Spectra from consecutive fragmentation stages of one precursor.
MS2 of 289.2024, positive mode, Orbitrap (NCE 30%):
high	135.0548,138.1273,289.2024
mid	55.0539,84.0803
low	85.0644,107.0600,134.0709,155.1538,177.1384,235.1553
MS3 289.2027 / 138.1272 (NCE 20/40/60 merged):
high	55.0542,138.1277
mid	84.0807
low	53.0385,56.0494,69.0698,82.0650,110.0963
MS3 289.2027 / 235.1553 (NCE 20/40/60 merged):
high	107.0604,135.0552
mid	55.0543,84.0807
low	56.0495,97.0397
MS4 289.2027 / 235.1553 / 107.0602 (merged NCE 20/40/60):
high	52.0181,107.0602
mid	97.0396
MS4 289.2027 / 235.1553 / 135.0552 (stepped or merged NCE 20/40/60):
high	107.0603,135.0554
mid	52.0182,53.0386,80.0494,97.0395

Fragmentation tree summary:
C16H25N4O+, minus C7H9N3O gives C9H16N+
C16H25N4O+, minus C4H6 gives C12H19N4O+, minus C6H12N2O gives C6H7N2+
C16H25N4O+, minus C4H6 gives C12H19N4O+, minus C5H12N2 gives C7H7N2O+
Q: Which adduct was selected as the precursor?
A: [M+H]+
Q: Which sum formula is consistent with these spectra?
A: C16H24N4O
Q: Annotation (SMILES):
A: O=C(CCc1cnccn1)NC1CCN(CC2CC2)CC1
